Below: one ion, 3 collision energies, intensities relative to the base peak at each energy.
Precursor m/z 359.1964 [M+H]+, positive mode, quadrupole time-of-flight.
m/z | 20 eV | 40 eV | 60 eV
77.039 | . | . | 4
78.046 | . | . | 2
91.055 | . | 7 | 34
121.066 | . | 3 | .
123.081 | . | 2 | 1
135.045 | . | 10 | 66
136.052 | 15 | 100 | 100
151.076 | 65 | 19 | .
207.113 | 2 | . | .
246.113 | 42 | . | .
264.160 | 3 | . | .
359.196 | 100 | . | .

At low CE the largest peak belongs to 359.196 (C20H27N2O4+); by high CE, 136.052 (C8H8O2+) is largest.
1. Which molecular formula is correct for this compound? C20H26N2O4
2. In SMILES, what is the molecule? COc1cccc(CN2CC(OC)CC2COc2cccnc2)c1OC
